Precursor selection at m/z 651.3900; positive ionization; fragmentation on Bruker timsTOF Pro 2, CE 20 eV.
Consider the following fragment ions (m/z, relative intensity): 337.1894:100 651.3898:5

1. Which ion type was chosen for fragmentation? [2M+Na]+
2. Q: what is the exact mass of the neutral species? 314.1994
3. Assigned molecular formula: C19H26N2O2
4. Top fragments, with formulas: 337.1894 C19H26N2NaO2+
